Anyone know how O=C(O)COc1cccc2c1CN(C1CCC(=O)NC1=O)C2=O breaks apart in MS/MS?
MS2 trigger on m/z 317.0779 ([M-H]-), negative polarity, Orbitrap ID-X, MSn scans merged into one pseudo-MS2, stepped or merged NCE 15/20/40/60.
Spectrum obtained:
# mass/charge, I(rel), label
41.998, 0.175, CNO-
70.030, 0.062, C3H4NO-
91.019, 0.057, C6H3O-
118.030, 0.032, C7H4NO-
132.046, 0.033, C8H6NO-
146.025, 0.136, C8H4NO2-
148.040, 0.037, C8H6NO2-
160.040, 0.405, C9H6NO2-
186.056, 0.055, C11H8NO2-
188.035, 0.133, C10H6NO3-
213.043, 0.182, C12H7NO3-
214.051, 0.671, C12H8NO3-
216.066, 0.049, C12H10NO3-
242.046, 0.173, C13H8NO4-
259.072, 1.000, C13H11N2O4-
317.077, 0.156, C15H13N2O6-
